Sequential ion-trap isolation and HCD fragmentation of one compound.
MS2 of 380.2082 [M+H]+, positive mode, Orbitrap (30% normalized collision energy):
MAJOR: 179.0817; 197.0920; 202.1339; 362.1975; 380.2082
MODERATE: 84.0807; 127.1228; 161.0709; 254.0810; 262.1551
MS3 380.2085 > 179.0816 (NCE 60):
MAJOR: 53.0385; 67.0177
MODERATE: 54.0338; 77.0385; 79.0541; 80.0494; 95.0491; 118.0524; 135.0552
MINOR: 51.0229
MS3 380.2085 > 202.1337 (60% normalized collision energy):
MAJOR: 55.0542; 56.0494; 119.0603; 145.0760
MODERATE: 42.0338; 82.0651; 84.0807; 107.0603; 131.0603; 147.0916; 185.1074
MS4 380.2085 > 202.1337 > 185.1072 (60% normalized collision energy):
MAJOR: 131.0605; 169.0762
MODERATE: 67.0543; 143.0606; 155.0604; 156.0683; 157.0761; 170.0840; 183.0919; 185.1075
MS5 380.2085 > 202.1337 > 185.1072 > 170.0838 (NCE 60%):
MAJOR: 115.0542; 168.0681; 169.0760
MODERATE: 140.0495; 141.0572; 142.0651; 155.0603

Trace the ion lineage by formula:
C21H26N5O2+ -(C12H15N3)-> C9H11N2O2+
C21H26N5O2+ -(C9H10N2O2)-> C12H16N3+ -(H3N)-> C12H13N2+ -(CH3)-> C11H10N2+
Q: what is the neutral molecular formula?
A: C21H25N5O2
Q: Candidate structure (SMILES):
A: CC1Cc2c(C(=O)N3CCC(c4c[nH]c5ncccc45)CC3)n[nH]c2C(C)O1
